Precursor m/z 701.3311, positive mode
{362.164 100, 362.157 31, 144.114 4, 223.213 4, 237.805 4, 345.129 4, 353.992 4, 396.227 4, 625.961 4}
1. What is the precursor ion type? [2M+Na]+
2. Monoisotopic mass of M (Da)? 339.1714
3. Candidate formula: C17H26ClN3O2
4. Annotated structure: CN(C)C(=O)c1cnc(N2CCC(C(C)(C)C)C(O)C2)c(Cl)c1
5. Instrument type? Bruker timsTOF Pro 2
6. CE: 40 eV
7. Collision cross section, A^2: 257.2
